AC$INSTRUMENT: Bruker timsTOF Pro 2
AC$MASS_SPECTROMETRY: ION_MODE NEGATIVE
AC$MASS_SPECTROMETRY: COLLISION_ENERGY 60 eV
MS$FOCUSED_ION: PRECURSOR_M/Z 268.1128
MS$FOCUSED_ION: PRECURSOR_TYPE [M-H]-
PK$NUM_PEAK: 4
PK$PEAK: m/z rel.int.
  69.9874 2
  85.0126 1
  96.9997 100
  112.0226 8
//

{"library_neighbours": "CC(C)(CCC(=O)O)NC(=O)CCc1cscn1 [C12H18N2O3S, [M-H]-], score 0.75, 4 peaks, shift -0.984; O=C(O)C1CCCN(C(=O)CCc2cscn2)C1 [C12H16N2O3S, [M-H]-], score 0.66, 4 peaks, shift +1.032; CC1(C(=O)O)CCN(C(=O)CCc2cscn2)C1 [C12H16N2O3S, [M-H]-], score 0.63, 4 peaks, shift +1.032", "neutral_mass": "269.1198", "formula": "C12H19N3O2S", "fragments": "112.0226 C5H6NS-, 96.9997 C4H3NS-", "groups": "amide, thiazole", "smiles": "CCc1csc(C(C)NC(=O)C(C)NC(C)=O)n1", "name": "2-acetamido-N-[1-(4-ethyl-1,3-thiazol-2-yl)ethyl]propanamide"}
